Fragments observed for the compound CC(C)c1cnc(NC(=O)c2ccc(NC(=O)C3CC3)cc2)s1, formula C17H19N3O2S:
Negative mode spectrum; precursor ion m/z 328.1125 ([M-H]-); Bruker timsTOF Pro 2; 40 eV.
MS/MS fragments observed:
strong (>30%): 228.0777
medium (5-30%): 97.9949 [C3H2N2S-] 125.0177 [C5H5N2S-] 141.0490 [C6H9N2S-] 160.0770 [C10H10NO-] 185.0714 [C11H9N2O-]
weak (<5%): 92.0515 [C6H6N-] 114.0376 [C5H8NS-] 117.0459 [C7H5N2-] 140.0405 [C6H8N2S-] 159.0443 [C10H7O2-] 328.1127 [C17H18N3O2S-]
